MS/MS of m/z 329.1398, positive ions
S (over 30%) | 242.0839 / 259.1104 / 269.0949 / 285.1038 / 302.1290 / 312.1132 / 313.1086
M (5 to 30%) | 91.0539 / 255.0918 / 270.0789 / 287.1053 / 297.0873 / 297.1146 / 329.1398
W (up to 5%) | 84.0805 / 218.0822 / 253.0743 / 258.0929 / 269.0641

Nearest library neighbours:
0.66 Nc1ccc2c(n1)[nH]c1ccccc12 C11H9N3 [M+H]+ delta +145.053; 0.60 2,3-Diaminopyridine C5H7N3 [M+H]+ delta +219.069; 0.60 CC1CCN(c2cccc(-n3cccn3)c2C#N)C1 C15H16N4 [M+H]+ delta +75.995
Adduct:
[M+H]+
Possible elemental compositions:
C20H16N4O (+0.3 ppm), C14H23F3O3S (+1.6 ppm), C9H19ClF2N8O (-4.0 ppm); 26 CHNOPSFCl formulas within 5 ppm
Empirical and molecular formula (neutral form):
C20H16N4O
Q: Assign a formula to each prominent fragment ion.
313.1086 C19H13N4O+; 312.1132 C20H14N3O+; 297.1146 C19H13N4+; 91.0539 C7H7+
From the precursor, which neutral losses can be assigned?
H3N (ammonia) to 312.1132, CH4O (methanol) to 297.1146
Determine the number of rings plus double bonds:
15
Canonical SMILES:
COc1cccc(-c2cc(-c3ccccc3)nc3ncnc(N)c23)c1
Instrument:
Orbitrap ID-X
CE:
NCE 60
